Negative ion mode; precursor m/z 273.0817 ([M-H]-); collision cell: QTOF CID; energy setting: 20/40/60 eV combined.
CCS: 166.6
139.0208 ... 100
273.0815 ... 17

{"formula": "C13H14N4OS", "precursor_ion": "C13H13N4OS-", "smiles": "NC(=O)c1ccc(CSc2nnc(C3CC3)[nH]2)cc1"}
